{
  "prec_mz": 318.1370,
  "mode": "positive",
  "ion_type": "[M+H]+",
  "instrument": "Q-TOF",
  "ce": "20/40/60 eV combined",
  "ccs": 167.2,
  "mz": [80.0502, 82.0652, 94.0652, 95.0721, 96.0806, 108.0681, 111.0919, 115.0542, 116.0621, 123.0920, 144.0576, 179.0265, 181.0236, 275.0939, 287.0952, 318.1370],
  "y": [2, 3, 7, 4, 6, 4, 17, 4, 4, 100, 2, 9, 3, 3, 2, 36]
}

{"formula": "C17H20ClN3O", "groups": "secondary amine; benzene ring; pyrazole; aryl chloride", "smiles": "Cc1nn(C)c(C)c1CNCC1=Cc2cc(Cl)ccc2OC1"}
